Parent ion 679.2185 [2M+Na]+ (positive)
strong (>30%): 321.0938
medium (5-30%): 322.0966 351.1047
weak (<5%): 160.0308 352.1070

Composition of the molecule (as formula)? C16H21FO4S
Identify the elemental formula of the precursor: C32H42F2NaO8S2+
Inferred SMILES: S(=O)(=O)(Cc1cc(F)cc2c1OCOC2)CC1CCCCC1
Which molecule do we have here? 8-(cyclohexylmethanesulfonylmethyl)-6-fluoro-2,4-dihydro-1,3-benzodioxine
Which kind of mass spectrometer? Bruker timsTOF Pro 2
Energy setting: 60 eV
Collision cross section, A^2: 240.9
